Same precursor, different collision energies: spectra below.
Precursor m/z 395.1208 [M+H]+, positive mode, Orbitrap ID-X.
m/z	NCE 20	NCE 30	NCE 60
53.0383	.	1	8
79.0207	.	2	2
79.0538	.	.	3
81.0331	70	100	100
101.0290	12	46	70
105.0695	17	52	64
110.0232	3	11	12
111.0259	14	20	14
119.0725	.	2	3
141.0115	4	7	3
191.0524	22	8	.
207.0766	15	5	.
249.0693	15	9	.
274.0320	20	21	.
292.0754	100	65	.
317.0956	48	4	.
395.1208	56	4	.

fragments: 292.0754 C13H14N3O3S+, 105.0695 C8H9+, 101.0290 C4H7NS+
formula: C17H22N4O3S2
smiles: Cn1cc(C(=O)NCCc2ccccc2)c(S(=O)(=O)N2CCSCC2)n1
name: 1-METHYL-N-(2-PHENYLETHYL)-3-(THIOMORPHOLINE-4-SULFONYL)-1H-PYRAZOLE-4-CARBOXAMIDE
